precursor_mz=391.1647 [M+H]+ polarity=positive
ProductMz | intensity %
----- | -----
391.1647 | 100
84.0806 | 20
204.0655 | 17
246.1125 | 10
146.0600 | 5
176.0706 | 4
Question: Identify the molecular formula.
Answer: C23H22N2O4
Question: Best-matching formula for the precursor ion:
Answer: C23H23N2O4+
Question: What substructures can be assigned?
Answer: amide; benzene ring; pyridine; piperidine
Question: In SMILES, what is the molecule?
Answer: O=C(Cc1ccc2c(c1)OCO2)N1CCC(Oc2cccc3cccnc23)CC1
Question: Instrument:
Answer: Orbitrap ID-X
Question: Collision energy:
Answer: 20% (normalized)
